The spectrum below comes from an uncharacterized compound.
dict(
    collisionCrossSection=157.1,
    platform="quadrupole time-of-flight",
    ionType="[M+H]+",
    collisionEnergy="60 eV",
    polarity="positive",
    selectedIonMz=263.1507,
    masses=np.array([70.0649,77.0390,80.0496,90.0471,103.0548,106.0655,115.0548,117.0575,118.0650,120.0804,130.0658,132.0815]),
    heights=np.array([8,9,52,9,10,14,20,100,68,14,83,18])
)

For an [M+H]+ ion, the uncharged species has mass 263.1507 - 1.0073 = 262.1434 Da.
Entry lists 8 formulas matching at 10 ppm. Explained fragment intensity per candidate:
C13H18N4O2 +1.7 ppm, 100%
C10H19FN4O3 -2.7 ppm, 42%
C11H23N2O3P -4.6 ppm, 42%
Fragment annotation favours C13H18N4O2, with a +1.7 ppm error and RDBE of 7.
Taking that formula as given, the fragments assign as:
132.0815 C9H10N+, loss of C4H9N3O2
130.0658 C9H8N+, loss of C4H11N3O2
120.0804 C8H10N+, loss of C5H9N3O2
118.0650 C8H8N+, loss of C5H11N3O2
117.0575 C8H7N+, loss of C5H12N3O2
115.0548 C9H7+, loss of C4H12N4O2
106.0655 C7H8N+, loss of C6H11N3O2
103.0548 C8H7+, loss of C5H12N4O2
80.0496 C5H6N+, loss of C8H13N3O2
Substructures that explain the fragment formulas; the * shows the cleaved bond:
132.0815 *CCCC(*)c1cccnc1
130.0658 *CCCC(*)c1cccnc1
120.0804 *CCC(*)c1cccnc1
118.0650 *CCC(*)c1cccnc1
It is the C13H18N4O2 compound drawn as CC(NC(N)=O)C(=O)N1CCCC1c1cccnc1.
